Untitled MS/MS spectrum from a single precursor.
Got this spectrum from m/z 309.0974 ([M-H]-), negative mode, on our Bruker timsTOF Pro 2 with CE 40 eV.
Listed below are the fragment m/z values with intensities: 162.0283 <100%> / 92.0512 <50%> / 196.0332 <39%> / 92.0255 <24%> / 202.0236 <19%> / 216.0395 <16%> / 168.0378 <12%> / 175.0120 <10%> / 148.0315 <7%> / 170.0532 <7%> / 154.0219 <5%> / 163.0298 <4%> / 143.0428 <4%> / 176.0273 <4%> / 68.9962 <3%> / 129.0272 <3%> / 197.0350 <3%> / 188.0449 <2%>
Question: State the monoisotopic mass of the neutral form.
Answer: 310.1041
Question: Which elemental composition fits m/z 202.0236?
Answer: C7H3F3N3O-
Question: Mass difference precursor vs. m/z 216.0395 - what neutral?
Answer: C6H7N
Question: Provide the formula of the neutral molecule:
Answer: C14H13F3N4O
Question: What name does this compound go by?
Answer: N-phenyl-2-{[4-(trifluoromethyl)pyrimidin-2-yl]amino}propanamide
Question: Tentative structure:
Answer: C(C)(Nc1nccc(C(F)(F)F)n1)C(=O)Nc1ccccc1
